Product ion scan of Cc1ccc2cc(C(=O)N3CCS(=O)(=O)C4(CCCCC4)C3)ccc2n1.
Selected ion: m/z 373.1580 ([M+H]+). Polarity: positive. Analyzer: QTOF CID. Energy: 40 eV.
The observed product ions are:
**+++, above 30% of base peak** 143.073 157.089 213.103 373.158
**++, 5-30%** 170.097 171.105 172.076 186.092 188.071 281.165 307.181 309.197
**+, below 5%** 138.128 199.087 236.144 237.103 266.142 279.149 279.186 281.202
